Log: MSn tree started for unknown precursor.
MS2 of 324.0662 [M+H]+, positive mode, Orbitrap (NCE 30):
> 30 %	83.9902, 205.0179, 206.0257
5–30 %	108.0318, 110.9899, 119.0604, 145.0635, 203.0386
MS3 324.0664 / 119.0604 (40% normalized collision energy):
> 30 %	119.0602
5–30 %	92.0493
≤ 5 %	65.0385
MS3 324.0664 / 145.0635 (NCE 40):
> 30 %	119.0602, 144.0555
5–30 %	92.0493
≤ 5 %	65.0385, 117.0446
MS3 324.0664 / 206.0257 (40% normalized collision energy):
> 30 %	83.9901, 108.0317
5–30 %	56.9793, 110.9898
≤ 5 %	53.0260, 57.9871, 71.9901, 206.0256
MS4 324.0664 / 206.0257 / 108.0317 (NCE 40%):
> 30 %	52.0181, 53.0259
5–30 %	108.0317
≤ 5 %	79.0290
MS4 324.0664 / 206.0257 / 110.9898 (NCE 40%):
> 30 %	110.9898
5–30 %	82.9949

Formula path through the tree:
C14H10N7OS+, minus C6H4N3 gives C8H6N4OS+
Formula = C14H9N7OS
Smiles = c1ccc2c(c1)nnn2Cc1nnc2sc(-c3ccco3)nn12
